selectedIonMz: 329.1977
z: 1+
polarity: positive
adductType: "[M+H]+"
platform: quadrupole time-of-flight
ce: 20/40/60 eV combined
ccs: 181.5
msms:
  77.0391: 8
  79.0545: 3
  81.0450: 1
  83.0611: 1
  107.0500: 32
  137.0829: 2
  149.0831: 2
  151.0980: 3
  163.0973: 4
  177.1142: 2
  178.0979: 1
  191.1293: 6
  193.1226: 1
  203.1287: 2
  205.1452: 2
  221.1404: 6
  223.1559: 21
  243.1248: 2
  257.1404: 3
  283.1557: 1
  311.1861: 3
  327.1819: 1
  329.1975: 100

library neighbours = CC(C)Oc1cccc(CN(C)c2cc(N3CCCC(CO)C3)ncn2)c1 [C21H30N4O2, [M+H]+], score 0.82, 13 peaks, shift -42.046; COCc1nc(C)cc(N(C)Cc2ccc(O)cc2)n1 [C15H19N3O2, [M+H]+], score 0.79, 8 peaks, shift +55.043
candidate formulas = C18H24N4O2 (+1.5 ppm), C18H32OS2 (+2.9 ppm), C13H25ClN8 (+4.1 ppm), C11H29FN6S2 (+7.6 ppm); 30 CHNOPSFCl formulas within 10 ppm
formula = C18H24N4O2
smiles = CN(Cc1cccc(O)c1)c1cc(N2CCCC(CO)C2)ncn1
